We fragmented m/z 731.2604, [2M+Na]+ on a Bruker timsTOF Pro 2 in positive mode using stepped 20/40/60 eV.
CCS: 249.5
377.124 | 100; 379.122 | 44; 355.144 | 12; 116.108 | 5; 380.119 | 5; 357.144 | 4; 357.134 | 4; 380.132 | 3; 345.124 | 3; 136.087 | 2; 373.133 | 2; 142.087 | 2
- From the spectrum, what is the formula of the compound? C17H23ClN2O4
- Precursor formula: C34H46Cl2N4NaO8+
- Structure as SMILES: O=C(NCCc1cc(Cl)c2c(c1)OCCO2)N1CCCC(CO)C1
